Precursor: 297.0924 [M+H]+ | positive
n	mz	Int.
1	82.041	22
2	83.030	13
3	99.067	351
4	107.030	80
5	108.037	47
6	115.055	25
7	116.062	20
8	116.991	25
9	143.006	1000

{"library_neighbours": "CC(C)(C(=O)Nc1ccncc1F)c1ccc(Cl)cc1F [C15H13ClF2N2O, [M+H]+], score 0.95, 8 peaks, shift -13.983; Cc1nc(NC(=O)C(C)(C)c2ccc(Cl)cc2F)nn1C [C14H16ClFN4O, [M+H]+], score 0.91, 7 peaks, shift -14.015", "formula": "C13H14ClFN4O", "smiles": "Cc1nc(NC(=O)C(C)(C)c2ccc(Cl)cc2F)n[nH]1", "instrument": "Bruker timsTOF Pro 2", "collision_energy": "60 eV"}
